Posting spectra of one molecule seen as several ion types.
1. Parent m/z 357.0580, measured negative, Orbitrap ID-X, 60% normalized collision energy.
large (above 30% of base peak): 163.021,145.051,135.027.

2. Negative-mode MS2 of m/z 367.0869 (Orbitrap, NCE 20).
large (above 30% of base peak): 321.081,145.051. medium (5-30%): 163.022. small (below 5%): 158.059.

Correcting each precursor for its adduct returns 322.0886 from 357.0580 as [M+Cl]-; 322.0887 from 367.0869 as [M+HCOO]-.
Q: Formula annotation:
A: C17H14N4OS
Q: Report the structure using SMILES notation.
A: c1coc(C(CNc2ncnc3ncccc23)c2ccsc2)c1
